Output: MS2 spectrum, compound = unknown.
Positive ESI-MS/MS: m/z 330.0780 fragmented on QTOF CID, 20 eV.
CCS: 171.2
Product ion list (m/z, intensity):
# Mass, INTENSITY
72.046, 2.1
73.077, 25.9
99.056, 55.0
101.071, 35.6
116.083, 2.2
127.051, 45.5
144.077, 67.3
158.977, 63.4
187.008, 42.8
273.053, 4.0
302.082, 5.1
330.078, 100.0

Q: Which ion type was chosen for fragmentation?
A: [M+H]+
Q: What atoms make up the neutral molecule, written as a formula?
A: C14H17Cl2N3O2
Q: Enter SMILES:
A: CC(Cc1ccc(Cl)cc1Cl)NC(=O)N1CCNC(=O)C1
Q: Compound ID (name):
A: N-[1-(2,4-dichlorophenyl)propan-2-yl]-3-oxopiperazine-1-carboxamide
